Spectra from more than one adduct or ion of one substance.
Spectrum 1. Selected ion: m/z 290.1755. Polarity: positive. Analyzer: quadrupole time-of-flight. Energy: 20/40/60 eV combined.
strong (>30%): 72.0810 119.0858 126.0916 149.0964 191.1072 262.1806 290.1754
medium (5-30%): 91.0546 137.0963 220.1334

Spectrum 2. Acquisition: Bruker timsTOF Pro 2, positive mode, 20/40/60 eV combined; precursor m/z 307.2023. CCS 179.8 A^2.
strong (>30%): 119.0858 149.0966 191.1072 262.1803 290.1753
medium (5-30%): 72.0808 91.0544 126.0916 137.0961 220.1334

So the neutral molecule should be 306.1948 from 290.1755 as [M+H-NH3]+, 306.1950 from 307.2023 as [M+H]+.
Q: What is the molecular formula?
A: C17H26N2O3
Q: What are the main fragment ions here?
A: from the [M+H-NH3]+ precursor, 262.1806 C16H24NO2+; 191.1072 C12H15O2+; 149.0964 C10H13O+; 126.0916 C7H12NO+; 119.0858 C9H11+
Q: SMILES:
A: Cc1cc(C)c(C)c(OCCC(=O)NCC(C)(C)C(N)=O)c1
